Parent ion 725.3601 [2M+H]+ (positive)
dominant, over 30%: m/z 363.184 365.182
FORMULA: C20H27ClN2O2
INSTRUMENT: Bruker timsTOF Pro 2
COLLISION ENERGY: 20 eV
CCS: 279.3
